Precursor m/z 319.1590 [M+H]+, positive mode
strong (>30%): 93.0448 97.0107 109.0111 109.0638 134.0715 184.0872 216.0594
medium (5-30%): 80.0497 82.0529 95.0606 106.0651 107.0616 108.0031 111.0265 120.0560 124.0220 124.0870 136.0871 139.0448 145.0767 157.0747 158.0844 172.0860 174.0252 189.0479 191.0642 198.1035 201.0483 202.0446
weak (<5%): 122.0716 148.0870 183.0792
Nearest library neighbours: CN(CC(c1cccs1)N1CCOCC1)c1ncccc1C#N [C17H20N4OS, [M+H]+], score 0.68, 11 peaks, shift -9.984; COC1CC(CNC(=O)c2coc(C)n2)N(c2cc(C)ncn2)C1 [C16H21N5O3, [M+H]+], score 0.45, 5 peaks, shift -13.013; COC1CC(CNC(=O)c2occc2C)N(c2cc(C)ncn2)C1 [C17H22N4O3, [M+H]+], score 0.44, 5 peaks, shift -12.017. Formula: C16H22N4OS. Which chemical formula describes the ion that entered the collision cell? C16H23N4OS+. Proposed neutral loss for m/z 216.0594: C5H13NO. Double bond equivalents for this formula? 8. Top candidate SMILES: Cc1ccnc(N(C)CC(c2cccs2)N2CCOCC2)n1. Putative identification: N,4-dimethyl-N-[2-(morpholin-4-yl)-2-(thiophen-2-yl)ethyl]pyrimidin-2-amine. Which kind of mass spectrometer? Bruker timsTOF Pro 2. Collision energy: 60 eV. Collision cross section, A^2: 170.5.
